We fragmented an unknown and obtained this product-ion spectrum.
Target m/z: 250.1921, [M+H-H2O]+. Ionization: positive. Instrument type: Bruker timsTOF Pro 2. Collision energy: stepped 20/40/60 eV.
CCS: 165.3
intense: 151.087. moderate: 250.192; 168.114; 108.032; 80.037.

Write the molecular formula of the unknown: C14H25N3O2
Which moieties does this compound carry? amide; alcohol; pyrazole
Elucidated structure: CCCC(C)(O)CNC(=O)c1cc(CC(C)C)n[nH]1
